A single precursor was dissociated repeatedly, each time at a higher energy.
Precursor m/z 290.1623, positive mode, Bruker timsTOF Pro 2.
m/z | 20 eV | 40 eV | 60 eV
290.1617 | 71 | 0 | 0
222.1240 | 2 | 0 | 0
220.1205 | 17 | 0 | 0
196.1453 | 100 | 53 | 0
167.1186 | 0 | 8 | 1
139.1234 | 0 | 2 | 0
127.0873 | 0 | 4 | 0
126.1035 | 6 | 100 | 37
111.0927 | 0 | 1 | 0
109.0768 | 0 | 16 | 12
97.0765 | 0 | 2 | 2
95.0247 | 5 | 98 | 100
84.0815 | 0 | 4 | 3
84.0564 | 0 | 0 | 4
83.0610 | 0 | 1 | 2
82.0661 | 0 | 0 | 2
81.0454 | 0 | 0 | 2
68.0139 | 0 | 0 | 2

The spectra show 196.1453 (C10H18N3O+) as the strongest signal at low energy, with 95.0247 (C4H3N2O+) taking its place at high energy.
What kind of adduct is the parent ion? [M+H]+. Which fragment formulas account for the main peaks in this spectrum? 220.1205 C10H14N5O+; 196.1453 C10H18N3O+; 126.1035 C6H12N3+; 109.0768 C6H9N2+; 95.0247 C4H3N2O+. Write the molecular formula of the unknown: C14H19N5O2. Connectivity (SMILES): CC(C)c1nc(C2CCCN(C(=O)c3cnc[nH]3)C2)no1.
